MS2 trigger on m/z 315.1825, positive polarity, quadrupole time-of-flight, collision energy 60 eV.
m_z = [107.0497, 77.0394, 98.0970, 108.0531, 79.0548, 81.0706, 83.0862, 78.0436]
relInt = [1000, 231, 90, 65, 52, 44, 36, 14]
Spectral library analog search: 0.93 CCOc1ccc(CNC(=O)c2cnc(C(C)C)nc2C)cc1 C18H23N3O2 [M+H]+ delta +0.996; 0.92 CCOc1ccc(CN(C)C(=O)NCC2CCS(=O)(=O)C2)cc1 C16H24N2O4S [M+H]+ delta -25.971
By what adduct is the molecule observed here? [M+H]+
Neutral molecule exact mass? 314.1743
Chemical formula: C17H22N4O2
Telltale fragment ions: 107.0497 = hydroxybenzyl, 77.0394 = phenyl
What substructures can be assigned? amide, phenol, benzene ring
Connectivity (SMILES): c1cc(CN(C(=O)Cn2ccnn2)C2CCCCC2)ccc1O
Molecule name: N-cyclohexyl-N-[(4-hydroxyphenyl)methyl]-2-(1H-1,2,3-triazol-1-yl)acetamide
